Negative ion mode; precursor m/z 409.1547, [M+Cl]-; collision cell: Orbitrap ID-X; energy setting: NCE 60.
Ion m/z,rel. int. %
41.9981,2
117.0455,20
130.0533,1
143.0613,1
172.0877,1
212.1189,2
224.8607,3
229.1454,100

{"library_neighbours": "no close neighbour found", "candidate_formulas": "C13H23F5N6O (-0.1 ppm), C15H29F3N2O3S (+0.5 ppm), C21H22N6O (-0.6 ppm), C20H26N2O5 (+3.0 ppm), C16H32ClFO6 (-4.9 ppm); 40 CHNOPSFCl formulas within 5 ppm", "formula": "C21H22N6O", "fragments": "229.1454 C13H17N4-, 117.0455 C7H5N2-", "class": "N-phenylureas", "smiles": "CN1CCC(NC(=O)Nc2ccc(C#N)cc2)CC1c1nc2ccccc2[nH]1", "name": "Glasdegib"}
